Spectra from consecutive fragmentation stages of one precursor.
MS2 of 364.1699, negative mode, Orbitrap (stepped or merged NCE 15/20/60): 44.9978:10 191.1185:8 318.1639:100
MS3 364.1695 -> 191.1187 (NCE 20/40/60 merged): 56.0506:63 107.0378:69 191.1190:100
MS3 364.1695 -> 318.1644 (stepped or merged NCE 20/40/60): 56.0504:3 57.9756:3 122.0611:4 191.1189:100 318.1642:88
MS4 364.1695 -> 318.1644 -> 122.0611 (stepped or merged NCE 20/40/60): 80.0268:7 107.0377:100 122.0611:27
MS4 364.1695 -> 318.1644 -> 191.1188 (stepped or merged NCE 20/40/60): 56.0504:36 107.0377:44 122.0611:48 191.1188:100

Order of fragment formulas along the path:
C18H26N3O3S- -(C7H11NO2S)-> C11H15N2O-
C18H26N3O3S- -(CH2O2)-> C17H24N3OS- -(C10H16N2S)-> C7H8NO-
C18H26N3O3S- -(CH2O2)-> C17H24N3OS- -(C6H9NS)-> C11H15N2O-
Q: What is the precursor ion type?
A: [M+HCOO]-
Q: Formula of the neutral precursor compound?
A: C17H25N3OS
Q: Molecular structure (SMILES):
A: COc1cccc(N2CCN(C(=S)NC3CCCC3)CC2)c1
